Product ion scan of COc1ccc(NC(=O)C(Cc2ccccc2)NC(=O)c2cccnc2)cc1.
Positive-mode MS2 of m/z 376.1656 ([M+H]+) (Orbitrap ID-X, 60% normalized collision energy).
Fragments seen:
big peaks | 106.0288 [C6H4NO+], 134.0475 [C7H6N2O+], 225.1025 [C14H13N2O+]
mid-size peaks | 78.0338 [C5H4N+], 79.0416 [C5H5N+], 96.0444, 196.0759, 198.0915
